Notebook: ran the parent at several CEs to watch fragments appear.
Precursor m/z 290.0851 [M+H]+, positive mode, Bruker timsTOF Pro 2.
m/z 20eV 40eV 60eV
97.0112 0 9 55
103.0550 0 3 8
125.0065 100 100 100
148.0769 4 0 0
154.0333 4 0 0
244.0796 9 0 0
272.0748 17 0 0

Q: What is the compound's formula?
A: C15H15NO3S
Q: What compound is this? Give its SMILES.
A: Cc1cscc1C(=O)NCC(C(=O)O)c1ccccc1
